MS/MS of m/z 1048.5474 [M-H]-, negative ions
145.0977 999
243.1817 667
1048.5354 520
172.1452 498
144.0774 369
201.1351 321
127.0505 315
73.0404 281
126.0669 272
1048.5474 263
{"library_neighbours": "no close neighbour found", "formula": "C46H75N13O15", "precursor_ion": "C46H74N13O15-", "groups": "carboxylic acid; amide; alcohol; primary amine; benzene ring", "smiles": "CC(=O)NCC(=O)NC(C)C(=O)NC(CCC(N)=O)C(=O)NC(Cc1ccccc1)C(=O)NC(CO)C(=O)NC(CCCCN)C(=O)NC(C(=O)NC(C)C(=O)NC(C)C(=O)NC(CCCCN)C(=O)O)C(C)O", "instrument": "Orbitrap ID-X", "collision_energy": "NCE 20/30/60 merged"}
